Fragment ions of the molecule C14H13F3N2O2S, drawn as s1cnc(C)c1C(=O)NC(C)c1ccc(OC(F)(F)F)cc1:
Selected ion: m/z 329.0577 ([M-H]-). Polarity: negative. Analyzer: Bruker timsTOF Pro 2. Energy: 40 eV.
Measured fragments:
strong (>30%): 70.9961 98.0068
medium (5-30%): 84.9903
weak (<5%): 84.9929 161.0231
